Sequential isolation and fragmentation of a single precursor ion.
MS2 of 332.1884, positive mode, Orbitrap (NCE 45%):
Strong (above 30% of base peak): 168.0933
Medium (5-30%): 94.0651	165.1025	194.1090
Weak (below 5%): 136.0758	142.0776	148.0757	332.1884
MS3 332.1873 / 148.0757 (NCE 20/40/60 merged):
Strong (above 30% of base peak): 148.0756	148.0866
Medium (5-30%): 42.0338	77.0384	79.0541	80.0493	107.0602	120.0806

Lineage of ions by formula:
C17H23FN5O+, minus C8H13FN4 gives C9H10NO+
1. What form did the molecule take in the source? [M+H]+
2. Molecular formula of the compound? C17H22FN5O
3. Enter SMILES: Cc1nc(C)c(F)c(N2CCN(Cc3ccn(C)c(=O)c3)CC2)n1
4. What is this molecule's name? 4-{[4-(5-fluoro-2,6-dimethylpyrimidin-4-yl)piperazin-1-yl]methyl}-1-methyl-1,2-dihydropyridin-2-one
